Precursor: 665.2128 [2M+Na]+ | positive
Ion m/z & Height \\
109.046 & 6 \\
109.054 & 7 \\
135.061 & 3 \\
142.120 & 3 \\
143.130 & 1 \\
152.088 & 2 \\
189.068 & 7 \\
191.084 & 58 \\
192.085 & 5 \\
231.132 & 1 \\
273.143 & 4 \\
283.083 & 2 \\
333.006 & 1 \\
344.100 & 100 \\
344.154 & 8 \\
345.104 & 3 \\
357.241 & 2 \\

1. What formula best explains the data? C18H15N3O3
2. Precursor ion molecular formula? C36H30N6NaO6+
3. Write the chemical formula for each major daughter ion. 344.100 C18H15N3NaO3+
4. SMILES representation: CNC(=O)c1cccc(C(=O)Nc2cc(-c3ccccc3)on2)c1
5. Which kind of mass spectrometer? Bruker timsTOF Pro 2
6. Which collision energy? 60 eV
7. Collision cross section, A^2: 259.0
